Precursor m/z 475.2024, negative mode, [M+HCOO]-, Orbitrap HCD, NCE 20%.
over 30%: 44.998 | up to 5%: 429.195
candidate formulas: C22H30N4O3S (+0.8 ppm), C12H28F2N10O3S (+1.7 ppm), C17H34O12 (-1.9 ppm), C16H31N8O2PS (+3.2 ppm); 69 CHNOPSFCl formulas within 5 ppm
formula: C22H30N4O3S
smiles: CCOC(=O)C1CCC(CNC(=O)N2CCCn3nc(-c4cccs4)cc3C2)CC1
